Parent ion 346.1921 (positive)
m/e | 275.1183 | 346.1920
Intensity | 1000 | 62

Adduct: [M+H]+
Formula: C22H23N3O
Fragments: 275.1183 C18H15N2O+
Groups: amide, aniline nitrogen, benzene ring, pyridine, pyrrolidine
Smiles: c1c(C(=O)N2CCCC2)ccc(NCc2cnc3ccccc3c2)c1C
Instrument: Bruker timsTOF Pro 2
Collision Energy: 20 eV
Ccs: 181.2
